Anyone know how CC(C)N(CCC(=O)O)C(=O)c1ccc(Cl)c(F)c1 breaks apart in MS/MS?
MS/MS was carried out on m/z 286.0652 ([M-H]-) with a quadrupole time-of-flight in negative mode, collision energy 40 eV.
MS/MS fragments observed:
108.9852:33 128.9909:100 214.0437:6
Ion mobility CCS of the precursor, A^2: 166.1
